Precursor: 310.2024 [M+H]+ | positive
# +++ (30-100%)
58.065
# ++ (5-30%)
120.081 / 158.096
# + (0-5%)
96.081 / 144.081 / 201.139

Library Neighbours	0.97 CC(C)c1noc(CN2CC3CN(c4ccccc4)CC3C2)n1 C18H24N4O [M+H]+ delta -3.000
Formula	C18H23N5
Fragments	158.096 C11H12N+; 120.081 C8H10N+; 58.065 C3H8N+
Rdbe	10
Groups	tertiary amine; aniline nitrogen; benzene ring; pyrrolidine
Name	2-phenyl-5-({5H,6H,7H-pyrrolo[2,1-c][1,2,4]triazol-3-yl}methyl)-octahydropyrrolo[3,4-c]pyrrole
Smiles	c1cccc(N2CC3CN(Cc4nnc5n4CCC5)CC3C2)c1
Instrument	Orbitrap ID-X
Collision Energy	NCE 60%
